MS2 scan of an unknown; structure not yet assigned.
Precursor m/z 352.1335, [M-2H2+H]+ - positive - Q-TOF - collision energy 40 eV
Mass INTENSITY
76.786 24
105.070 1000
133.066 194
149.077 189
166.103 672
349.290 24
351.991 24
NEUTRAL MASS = 355.1584
PRECURSOR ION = C21H19FNO3+
FRAGMENTS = 166.103 C10H13FN+; 149.077 C10H10F+; 105.070 C8H9+
FORMULA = C21H22FNO3
RDBE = 11
GROUPS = amide, methoxy, benzene ring, aryl fluoride
SMILES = COc1ccc2c(c1)CC(C(=O)NCC1(c3ccc(F)cc3)CC1)CO2
